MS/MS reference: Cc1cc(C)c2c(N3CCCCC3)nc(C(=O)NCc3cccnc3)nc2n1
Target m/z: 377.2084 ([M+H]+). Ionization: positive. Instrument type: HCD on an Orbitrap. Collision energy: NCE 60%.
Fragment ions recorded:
65.039 (11)
84.081 (9)
92.049 (99)
109.076 (9)
158.071 (100)
160.087 (25)
199.123 (11)
226.122 (5)
241.145 (44)
243.161 (18)
249.114 (4)
377.208 (11)
